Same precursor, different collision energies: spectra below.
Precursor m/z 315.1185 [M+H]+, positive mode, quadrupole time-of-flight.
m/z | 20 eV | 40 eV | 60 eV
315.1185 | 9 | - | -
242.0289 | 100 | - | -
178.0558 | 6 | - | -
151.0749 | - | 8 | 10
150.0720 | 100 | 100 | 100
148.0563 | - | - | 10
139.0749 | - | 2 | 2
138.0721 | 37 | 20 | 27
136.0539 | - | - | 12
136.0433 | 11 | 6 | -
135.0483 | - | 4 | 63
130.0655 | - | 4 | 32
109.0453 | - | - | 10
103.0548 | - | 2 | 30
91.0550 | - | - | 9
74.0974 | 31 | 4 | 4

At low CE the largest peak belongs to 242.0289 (C10H9FNO3S+); by high CE, 150.0720 (C9H9FN+) is largest.
Composition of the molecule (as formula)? C14H19FN2O3S
What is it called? N,N-diethyl-2-(7-fluoro-2,3-dihydro-1H-indol-1-yl)-2-oxoethane-1-sulfonamide
Predicted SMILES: CCN(CC)S(=O)(=O)CC(=O)N1CCc2cccc(F)c21
